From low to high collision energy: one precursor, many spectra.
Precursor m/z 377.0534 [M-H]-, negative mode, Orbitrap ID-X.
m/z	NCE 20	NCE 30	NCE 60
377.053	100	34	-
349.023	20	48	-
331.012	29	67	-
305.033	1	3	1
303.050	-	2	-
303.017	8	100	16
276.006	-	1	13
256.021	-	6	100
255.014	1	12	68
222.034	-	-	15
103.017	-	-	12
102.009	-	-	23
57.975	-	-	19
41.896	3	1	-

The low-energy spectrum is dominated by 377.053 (C16H14FN4O2S2-), the high-energy spectrum by 256.021 (C9H10N3O2S2-).
Q: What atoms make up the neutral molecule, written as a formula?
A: C16H15FN4O2S2
Q: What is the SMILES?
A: c1(Nc2ccc(F)cc2)nc(SC)nc2sc(C(=O)OCC)c(N)c12
Q: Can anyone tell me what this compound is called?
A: ethyl 5-amino-4-(4-fluoroanilino)-2-(methylsulfanyl)thieno[2,3-d]pyrimidine-6-carboxylate
